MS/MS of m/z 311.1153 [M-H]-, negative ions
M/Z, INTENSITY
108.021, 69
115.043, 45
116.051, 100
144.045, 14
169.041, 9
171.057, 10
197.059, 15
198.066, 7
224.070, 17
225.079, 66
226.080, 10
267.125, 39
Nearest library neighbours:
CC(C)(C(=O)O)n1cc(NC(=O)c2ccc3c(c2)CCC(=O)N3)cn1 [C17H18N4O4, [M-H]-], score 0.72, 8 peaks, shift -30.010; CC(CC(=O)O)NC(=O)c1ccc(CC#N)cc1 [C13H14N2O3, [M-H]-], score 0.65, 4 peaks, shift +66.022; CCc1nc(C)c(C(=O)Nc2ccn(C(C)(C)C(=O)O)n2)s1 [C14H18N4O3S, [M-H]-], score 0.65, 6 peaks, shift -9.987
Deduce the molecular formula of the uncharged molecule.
C16H16N4O3
Which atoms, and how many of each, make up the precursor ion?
C16H15N4O3-
Write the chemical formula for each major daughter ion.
267.125 C15H15N4O-, 225.079 C12H9N4O-, 116.051 C8H6N-, 115.043 C8H5N-, 108.021 C4H2N3O-
Which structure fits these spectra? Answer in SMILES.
N#CCc1cccc(C(=O)Nc2cnn(C(C)(C)C(=O)O)c2)c1
MS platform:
Bruker timsTOF Pro 2
CE:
40 eV
CCS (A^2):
170.9
